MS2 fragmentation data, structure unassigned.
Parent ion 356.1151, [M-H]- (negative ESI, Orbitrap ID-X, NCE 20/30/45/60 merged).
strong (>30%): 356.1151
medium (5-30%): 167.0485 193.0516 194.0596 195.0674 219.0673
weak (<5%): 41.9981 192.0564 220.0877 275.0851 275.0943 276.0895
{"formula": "C20H15N5O2", "smiles": "C#CCNC(=O)c1cc(-c2cccnc2)nc2c1cnn2Cc1ccco1"}
